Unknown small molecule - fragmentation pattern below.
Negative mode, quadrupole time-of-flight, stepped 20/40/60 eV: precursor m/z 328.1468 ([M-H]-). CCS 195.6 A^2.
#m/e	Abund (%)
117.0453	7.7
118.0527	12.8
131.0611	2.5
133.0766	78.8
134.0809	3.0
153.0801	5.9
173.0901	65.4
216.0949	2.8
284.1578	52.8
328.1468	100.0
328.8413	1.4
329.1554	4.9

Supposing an [M-H]- ion, M works out to 328.1468 + 1.0073 = 329.1541 Da.
Formula: C15H21F2N3O3, -3.1 ppm, RDBE 6 (one of 40 candidates at 10 ppm).
Proposed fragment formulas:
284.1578 C14H20F2N3O-, loss of carbon dioxide (CO2)
173.0901 C8H11F2N2-, loss of C7H9NO3
133.0766 C8H9N2-, loss of C7H11F2NO3
Q: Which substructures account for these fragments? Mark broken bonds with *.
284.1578 *C1CCCN(C(=O)c2nn(CC(C)C)cc2C(F)F)C1
173.0901 *c1nn(CC(C)C)cc1C(F)F
Candidate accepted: CC(C)Cn1cc(C(F)F)c(C(=O)N2CCCC(C(=O)O)C2)n1, C15H21F2N3O3.
